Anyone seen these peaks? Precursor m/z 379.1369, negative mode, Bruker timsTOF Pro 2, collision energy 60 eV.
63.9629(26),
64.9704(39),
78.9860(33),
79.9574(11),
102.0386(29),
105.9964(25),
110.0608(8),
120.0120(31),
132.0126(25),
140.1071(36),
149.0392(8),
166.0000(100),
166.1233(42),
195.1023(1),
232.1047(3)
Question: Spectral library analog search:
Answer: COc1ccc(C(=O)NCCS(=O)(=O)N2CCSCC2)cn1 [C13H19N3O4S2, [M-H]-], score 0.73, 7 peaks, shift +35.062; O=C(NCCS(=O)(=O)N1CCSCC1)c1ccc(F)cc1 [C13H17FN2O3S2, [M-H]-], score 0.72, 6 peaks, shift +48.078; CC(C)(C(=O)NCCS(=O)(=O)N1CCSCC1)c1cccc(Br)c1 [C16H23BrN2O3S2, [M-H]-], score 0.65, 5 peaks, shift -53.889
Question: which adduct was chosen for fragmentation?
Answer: [M+HCOO]-
Question: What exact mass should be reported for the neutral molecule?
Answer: 334.1385
Question: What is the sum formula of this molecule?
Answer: C14H26N2O3S2
Question: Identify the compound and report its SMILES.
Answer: CC1(C)CC(CC(=O)NCCS(=O)(=O)N2CCSCC2)C1
